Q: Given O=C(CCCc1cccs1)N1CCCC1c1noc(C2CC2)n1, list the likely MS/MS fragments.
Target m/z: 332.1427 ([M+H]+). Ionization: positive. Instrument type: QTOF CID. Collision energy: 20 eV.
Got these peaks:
70.066 73 C4H8N+
153.038 36 C8H9OS+
155.035 2
180.114 100 C9H14N3O+
222.095 6 C12H16NOS+
304.152 13
332.144 56 C17H22N3O2S+
Ion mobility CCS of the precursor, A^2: 171.8
